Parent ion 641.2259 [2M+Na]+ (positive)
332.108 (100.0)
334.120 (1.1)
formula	C16H17F2NO3
instrument	Bruker timsTOF Pro 2
collision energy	40 eV
ccs	245.1
